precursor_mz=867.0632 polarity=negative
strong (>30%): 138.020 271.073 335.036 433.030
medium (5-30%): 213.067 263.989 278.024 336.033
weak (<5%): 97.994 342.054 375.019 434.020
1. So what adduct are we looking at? [2M-H]-
2. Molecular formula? C17H14N4O6S2
3. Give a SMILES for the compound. O=C(COc1ccc([N+](=O)[O-])cc1)Nc1ccc(S(=O)(=O)Nc2nccs2)cc1
4. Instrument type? Bruker timsTOF Pro 2
5. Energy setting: 60 eV
6. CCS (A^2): 280.0
